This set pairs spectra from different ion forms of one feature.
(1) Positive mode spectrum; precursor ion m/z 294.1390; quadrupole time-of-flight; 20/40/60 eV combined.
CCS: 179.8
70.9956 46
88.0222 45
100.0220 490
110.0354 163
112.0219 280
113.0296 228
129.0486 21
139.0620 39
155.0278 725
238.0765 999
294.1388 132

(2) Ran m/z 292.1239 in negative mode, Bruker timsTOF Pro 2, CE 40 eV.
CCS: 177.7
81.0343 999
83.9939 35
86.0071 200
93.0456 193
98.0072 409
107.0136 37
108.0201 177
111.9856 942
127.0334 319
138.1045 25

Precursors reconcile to 293.1317 from 294.1390 as [M+H]+; 293.1312 from 292.1239 as [M-H]-.
- Identify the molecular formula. C13H19N5OS
- Major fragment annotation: from the [M-H]- precursor, 127.0334 C5H7N2S-, 108.0201 C4H2N3O-, 107.0136 C4HN3O-, 98.0072 C4H4NS-, 86.0071 C3H4NS-
- Elucidated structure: Cc1ncc(CNC(=O)Nc2cnn(C(C)(C)C)c2)s1
